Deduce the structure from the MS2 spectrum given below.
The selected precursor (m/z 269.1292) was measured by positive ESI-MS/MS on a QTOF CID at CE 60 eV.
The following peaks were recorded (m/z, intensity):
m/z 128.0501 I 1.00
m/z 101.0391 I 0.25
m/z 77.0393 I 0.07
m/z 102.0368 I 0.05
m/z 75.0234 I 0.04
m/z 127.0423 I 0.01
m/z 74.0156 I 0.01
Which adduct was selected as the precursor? [M+H]+
Parent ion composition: C16H17N2O2+
Peak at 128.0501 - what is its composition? C9H6N+
For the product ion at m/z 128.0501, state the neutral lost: C7H11NO2
Deduce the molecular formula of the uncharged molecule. C16H16N2O2
How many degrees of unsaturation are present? 10
Substructures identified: amide; alcohol; benzene ring; pyridine; pyrrolidine
Connectivity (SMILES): O=C(c1nccc2ccccc12)N1CC(O)C2(CC2)C1
